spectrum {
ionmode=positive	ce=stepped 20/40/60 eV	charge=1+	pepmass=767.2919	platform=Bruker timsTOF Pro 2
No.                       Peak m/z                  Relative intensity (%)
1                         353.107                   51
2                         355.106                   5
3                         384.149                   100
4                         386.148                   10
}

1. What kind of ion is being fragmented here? [2M+H]+
2. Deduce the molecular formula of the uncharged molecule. C19H21N5O2S
